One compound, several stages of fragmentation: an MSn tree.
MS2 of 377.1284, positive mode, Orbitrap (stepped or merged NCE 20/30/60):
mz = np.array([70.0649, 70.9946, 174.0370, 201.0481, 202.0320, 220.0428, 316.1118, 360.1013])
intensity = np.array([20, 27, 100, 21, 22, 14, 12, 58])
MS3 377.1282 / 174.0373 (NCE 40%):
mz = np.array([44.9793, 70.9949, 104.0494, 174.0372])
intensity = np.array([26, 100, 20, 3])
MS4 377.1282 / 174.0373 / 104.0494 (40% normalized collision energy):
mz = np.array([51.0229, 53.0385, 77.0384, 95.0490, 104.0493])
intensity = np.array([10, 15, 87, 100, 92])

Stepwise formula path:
C17H21N4O4S+, minus C7H13N3O4 gives C10H8NS+
adduct: [M+H]+
formula: C17H20N4O4S
smiles: NC(=O)NCCCC(NC(=O)Cc1csc(-c2ccccc2)n1)C(=O)O
